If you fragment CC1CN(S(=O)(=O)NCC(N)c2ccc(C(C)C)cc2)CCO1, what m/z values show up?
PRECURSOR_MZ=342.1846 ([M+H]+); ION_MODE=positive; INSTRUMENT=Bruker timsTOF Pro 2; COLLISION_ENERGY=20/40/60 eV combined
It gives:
91.055=16 (C7H7+)
98.060=87 (C5H8NO+)
100.076=13 (C5H10NO+)
102.092=25 (C5H12NO+)
118.066=100 (C8H8N+)
146.097=14 (C10H12N+)
147.117=15 (C11H15+)
160.113=20 (C11H14N+)
161.120=16 (C11H15N+)
164.144=13 (C11H18N+)
261.196=16
325.158=37 (C16H25N2O3S+)
